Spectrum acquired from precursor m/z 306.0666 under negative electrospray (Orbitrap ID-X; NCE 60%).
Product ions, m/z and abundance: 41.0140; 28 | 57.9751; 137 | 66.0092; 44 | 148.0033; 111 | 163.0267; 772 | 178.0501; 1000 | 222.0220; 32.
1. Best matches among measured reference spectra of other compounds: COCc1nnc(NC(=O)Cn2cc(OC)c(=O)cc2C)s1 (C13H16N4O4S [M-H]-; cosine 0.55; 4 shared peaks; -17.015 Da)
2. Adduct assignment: [M-H]-
3. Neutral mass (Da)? 307.0739
4. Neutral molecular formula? C12H13N5O3S
5. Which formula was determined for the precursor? C12H12N5O3S-
6. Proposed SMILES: n12nc(N)sc1nnc2-c1cc(OC)c(OC)c(OC)c1
